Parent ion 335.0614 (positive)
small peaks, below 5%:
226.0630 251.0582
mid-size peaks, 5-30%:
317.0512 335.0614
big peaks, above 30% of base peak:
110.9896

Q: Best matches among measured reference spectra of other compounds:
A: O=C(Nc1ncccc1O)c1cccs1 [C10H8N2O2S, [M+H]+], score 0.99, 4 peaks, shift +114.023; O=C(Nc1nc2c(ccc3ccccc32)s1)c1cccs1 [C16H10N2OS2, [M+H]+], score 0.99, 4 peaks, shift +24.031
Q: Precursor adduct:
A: [M+H]+
Q: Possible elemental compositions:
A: C16H15ClN2O2S (-0.5 ppm), C11H18ClF2O5P (-2.2 ppm), C15H4F2N8 (+4.3 ppm); 51 CHNOPSFCl formulas within 5 ppm
Q: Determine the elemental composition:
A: C16H15ClN2O2S
Q: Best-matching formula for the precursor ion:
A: C16H16ClN2O2S+
Q: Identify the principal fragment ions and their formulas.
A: 317.0512 C16H14ClN2OS+, 251.0582 C12H12ClN2O2+, 110.9896 C5H3OS+
Q: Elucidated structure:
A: O=C(NCC1CC(=O)N(c2ccc(Cl)cc2)C1)c1cccs1
Q: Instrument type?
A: Orbitrap ID-X
Q: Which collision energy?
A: merged NCE 20/30/60
